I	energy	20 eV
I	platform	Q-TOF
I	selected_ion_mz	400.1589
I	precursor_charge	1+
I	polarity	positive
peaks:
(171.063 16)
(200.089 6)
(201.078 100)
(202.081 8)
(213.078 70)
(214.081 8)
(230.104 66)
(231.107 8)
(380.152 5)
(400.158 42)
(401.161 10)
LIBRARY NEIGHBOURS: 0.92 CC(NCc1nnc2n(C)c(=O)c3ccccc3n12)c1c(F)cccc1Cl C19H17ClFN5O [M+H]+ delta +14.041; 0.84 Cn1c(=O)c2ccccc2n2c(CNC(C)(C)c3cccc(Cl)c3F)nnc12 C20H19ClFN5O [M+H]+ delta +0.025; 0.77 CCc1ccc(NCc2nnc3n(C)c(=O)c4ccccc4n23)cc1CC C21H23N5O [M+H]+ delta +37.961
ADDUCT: [M+H]+
FORMULA: C20H19F2N5O2
SMILES: CC(NCc1nnc2n(C)c(=O)c3ccccc3n12)c1cccc(OC(F)F)c1
